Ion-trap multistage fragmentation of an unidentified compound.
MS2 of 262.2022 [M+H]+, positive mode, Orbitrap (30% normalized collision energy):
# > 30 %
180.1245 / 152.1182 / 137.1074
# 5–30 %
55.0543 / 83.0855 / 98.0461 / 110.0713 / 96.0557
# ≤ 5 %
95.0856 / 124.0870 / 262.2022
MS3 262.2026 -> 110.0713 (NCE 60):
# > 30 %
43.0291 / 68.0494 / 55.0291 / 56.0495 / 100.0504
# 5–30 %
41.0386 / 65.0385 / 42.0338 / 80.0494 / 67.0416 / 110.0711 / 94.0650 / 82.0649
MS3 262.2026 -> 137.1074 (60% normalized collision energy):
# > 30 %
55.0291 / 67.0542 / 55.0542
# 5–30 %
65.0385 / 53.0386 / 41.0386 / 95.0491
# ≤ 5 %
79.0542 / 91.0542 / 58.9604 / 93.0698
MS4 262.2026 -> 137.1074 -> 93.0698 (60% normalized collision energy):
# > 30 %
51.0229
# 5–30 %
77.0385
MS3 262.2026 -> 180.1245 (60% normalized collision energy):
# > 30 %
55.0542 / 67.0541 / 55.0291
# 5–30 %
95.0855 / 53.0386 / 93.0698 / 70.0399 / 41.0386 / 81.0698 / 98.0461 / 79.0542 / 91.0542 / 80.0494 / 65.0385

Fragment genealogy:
C14H24N5+ -(C6H10)-> C8H14N5+
FORMULA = C14H23N5
SMILES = C1CCC(n2nnnc2N2CCC(C3CC3)C2)CC1
